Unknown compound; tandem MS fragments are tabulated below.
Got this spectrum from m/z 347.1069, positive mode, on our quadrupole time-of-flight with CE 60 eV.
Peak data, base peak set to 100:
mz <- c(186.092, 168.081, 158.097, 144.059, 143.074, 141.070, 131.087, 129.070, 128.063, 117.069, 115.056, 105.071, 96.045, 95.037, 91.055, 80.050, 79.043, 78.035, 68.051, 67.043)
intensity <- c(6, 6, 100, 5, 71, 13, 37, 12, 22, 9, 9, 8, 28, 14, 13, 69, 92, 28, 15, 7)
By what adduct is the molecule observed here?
[M+H]+
Give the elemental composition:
C17H18N2O4S
Assigned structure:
Cc1cccc(C2CN(S(=O)(=O)c3cccnc3)CC2C(=O)O)c1
